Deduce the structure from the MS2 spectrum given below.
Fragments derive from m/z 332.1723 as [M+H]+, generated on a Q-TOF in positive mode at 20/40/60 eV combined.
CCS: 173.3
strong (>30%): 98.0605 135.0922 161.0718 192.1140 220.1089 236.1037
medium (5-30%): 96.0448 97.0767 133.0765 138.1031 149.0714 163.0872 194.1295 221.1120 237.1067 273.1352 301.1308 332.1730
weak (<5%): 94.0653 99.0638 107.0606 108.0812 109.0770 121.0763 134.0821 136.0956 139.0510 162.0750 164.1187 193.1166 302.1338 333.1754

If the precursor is [M+H]+, then M = 332.1723 - 1.0073 = 331.1650 Da.
Within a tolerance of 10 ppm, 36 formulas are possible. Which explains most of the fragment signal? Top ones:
C16H21N5O3 +1.8 ppm, 93%
C11H22ClN9O +4.3 ppm, 66%
C10H22N9O2P +4.9 ppm, 76%
Fragments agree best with C16H21N5O3, which has 9 rings plus double bonds and a +1.8 ppm error.
Consistent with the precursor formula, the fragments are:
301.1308 C15H17N4O3+, loss of methylamine (CH5N)
236.1037 C11H14N3O3+, loss of C5H8N2
220.1089 C11H14N3O2+, loss of C5H8N2O
192.1140 C10H14N3O+, loss of C6H8N2O2
161.0718 C9H9N2O+, loss of C7H13N3O2
138.1031 C7H12N3+, loss of C9H10N2O3
135.0922 C8H11N2+, loss of C8H11N3O3
133.0765 C8H9N2+, loss of C8H13N3O3
98.0605 C5H8NO+, loss of C11H14N4O2
Explained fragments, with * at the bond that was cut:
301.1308 *C(=O)CC(C(=O)NCc1cc(C)no1)C(*)c1cnn(C)c1C
236.1037 *C1C(C(=O)NCc2cc(C)no2)CC(=O)N1C
220.1089 *C(=O)C1CC(=O)N(C)C1c1cnn(C)c1C
192.1140 *C1CC(=O)N(C)C1c1cnn(C)c1C
Candidate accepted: Cc1cc(CNC(=O)C2CC(=O)N(C)C2c2cnn(C)c2C)on1, C16H21N5O3.
